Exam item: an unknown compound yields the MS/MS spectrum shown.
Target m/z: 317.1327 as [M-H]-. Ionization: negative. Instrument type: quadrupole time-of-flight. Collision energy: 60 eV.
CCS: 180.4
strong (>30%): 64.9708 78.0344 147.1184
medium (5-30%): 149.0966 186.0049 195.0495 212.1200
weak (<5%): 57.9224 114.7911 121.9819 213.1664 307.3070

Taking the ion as [M-H]-, the neutral mass is 317.1327 + 1.0073 = 318.1400 Da.
There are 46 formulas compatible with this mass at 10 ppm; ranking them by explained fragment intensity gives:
C17H22N2O2S -0.7 ppm, 93%
C14H23FN2O3S -4.3 ppm, 93%
C12H23ClN6S +2.0 ppm, 79%
C13H18N8S +7.7 ppm, 79%
Parsimony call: C17H22N2O2S (-0.7 ppm, RDBE 8) beats C14H23FN2O3S, which covers the fragments equally but needs more heteroatom kinds.
Given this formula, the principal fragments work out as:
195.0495 C10H11O2S-, loss of C7H10N2
147.1184 C11H15-, loss of C6H6N2O2S
78.0344 C5H4N-, loss of C12H17NO2S
64.9708 HO2S-, loss of C17H20N2
Structural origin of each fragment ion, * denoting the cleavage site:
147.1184 *c1cc(C(C)(C)C)ccc1C
78.0344 *c1cccnc1
Formula C17H22N2O2S - structure Cc1ccc(C(C)(C)C)cc1S(=O)(=O)NCc1cccnc1.
